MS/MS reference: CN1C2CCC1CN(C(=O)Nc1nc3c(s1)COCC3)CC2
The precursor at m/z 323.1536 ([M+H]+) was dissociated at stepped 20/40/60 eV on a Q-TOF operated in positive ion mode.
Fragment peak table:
96.081	3
98.097	4
113.108	7
141.139	100
153.012	42
155.009	3
167.118	8
183.023	40
185.020	2
323.154	7
